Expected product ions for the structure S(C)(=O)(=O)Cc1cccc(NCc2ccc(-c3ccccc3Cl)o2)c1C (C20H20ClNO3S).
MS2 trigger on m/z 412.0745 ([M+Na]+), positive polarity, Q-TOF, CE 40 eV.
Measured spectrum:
masses = [115.053,117.057,132.082,133.092,138.995,156.082,158.063,170.098,191.028,191.055,193.026,295.075,310.099]
heights = [0.02,0.02,1.00,0.08,0.03,0.02,0.07,0.23,0.13,0.06,0.28,0.06,0.17]
annotation = ["C9H7+","C8H7N+","C9H10N+","","","","C7H12NOS+","","","","","","C19H17ClNO+"]
